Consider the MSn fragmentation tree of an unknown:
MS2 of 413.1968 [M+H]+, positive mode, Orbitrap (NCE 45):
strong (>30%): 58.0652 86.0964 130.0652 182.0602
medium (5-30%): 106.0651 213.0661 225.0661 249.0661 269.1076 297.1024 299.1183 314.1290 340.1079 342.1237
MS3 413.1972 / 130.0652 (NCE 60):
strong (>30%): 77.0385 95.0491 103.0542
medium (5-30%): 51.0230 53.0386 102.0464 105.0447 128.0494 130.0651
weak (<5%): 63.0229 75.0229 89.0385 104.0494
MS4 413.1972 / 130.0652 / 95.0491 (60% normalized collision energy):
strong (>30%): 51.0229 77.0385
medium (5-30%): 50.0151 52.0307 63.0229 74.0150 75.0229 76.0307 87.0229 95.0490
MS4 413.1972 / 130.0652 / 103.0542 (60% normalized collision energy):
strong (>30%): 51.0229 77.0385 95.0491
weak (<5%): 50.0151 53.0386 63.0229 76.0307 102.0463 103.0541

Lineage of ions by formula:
C25H25N4O2+, minus C16H17N3O2 gives C9H8N+, minus CHN gives C8H7+
1. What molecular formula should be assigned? C25H24N4O2
2. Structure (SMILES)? CN(C)CCCn1cc(C2=C(c3c[nH]c4ccccc34)C(=O)NC2=O)c2ccccc21
3. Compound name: bisindolylmaleimide i
